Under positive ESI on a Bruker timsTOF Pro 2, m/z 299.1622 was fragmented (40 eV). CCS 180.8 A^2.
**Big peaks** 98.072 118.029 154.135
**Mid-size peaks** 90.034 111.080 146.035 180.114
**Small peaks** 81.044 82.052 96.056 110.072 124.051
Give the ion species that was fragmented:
[M+H]+
Identify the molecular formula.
C15H18N6O
Annotate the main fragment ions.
154.135 C8H16N3+; 146.035 C7H4N3O+; 98.072 C4H8N3+
Substance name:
N-[1-methyl-3-(2-methylpropyl)-1H-pyrazol-5-yl]-1H-1,2,3-benzotriazole-5-carboxamide
Annotation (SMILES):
CC(C)Cc1cc(NC(=O)c2ccc3[nH]nnc3c2)n(C)n1
